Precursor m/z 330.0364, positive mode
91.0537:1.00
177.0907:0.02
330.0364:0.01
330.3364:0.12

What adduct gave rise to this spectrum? [M+H]+
Monoisotopic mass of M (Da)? 329.0298
Formula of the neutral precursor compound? C14H11Cl2F2N3
Identify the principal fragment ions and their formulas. 91.0537 C7H7+
List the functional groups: tertiary amine, benzene ring, pyrimidine, aryl chloride
Inferred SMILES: FC1(F)CN(Cc2ccccc2)Cc2c(Cl)nc(Cl)nc21
Instrument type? Orbitrap ID-X
Energy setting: NCE 20
